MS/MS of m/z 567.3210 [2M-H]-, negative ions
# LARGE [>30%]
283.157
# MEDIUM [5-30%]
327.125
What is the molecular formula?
C16H20N4O
Top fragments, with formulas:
283.157 C16H19N4O-
Instrument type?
Bruker timsTOF Pro 2
Energy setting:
40 eV
Collision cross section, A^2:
241.9
